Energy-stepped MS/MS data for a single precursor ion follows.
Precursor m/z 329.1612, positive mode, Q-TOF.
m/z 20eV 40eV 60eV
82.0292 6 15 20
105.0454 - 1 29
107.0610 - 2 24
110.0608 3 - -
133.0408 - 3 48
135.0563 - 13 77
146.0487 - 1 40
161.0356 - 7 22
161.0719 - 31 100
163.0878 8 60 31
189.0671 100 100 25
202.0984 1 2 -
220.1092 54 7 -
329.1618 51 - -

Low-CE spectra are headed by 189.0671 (C10H9N2O2+); high-CE spectra are headed by 161.0719 (C9H9N2O+).
- Which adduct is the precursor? [M+H]+
- What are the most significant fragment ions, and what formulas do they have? 220.1092 C11H14N3O2+; 189.0671 C10H9N2O2+; 163.0878 C9H11N2O+; 161.0719 C9H9N2O+; 161.0356 C8H5N2O2+; 146.0487 C8H6N2O+; 135.0563 C7H7N2O+; 133.0408 C7H5N2O+
- MolecularFormula: C17H20N4O3
- Structure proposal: CCc1nocc1CN(C)C(=O)c1ccc2[nH]c(=O)n(CC)c2c1
